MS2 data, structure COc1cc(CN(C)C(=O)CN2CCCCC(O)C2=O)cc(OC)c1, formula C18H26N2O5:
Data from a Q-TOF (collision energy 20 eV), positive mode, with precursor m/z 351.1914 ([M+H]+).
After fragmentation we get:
182.1181 8 C10H16NO2+
170.0818 100 C8H12NO3+
151.0760 6 C9H11O2+
142.0867 26 C7H12NO2+
114.0915 6 C6H12NO+
